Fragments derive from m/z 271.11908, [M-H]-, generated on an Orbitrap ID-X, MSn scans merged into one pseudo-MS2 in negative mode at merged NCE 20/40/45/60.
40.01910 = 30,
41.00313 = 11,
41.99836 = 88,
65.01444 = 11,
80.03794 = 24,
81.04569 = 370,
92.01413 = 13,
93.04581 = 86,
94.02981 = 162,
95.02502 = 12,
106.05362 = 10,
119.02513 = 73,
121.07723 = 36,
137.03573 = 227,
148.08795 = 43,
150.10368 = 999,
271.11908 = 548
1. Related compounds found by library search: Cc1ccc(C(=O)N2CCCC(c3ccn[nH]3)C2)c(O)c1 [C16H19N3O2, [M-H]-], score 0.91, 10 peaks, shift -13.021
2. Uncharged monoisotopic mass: 272.1273
3. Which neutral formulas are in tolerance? C11H22F2O3S (+2.1 ppm), C14H16N4O2 (-3.6 ppm), C8H21ClN4O4 (+4.5 ppm); 11 CHNOPSFCl formulas within 5 ppm
4. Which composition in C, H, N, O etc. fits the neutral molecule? C14H16N4O2
5. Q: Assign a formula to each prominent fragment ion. 150.10368 C8H12N3-; 148.08795 C8H10N3-; 137.03573 C6H5N2O2-; 119.02513 C6H3N2O-; 94.02981 C5H4NO-; 93.04581 C5H5N2-; 81.04569 C4H5N2-; 41.99836 CNO-
6. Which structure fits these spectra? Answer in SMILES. O=C(c1ccc[nH]c1=O)N1CCCC(c2ccn[nH]2)C1
